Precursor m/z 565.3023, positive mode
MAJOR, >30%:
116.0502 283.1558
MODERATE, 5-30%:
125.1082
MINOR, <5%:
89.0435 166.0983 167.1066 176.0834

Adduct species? [2M+H]+. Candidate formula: C16H18N4O. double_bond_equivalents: 10. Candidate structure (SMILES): N#Cc1cccc(CNc2nnc(C3CCCCC3)o2)c1. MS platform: Bruker timsTOF Pro 2. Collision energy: 60 eV. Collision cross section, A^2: 234.9.
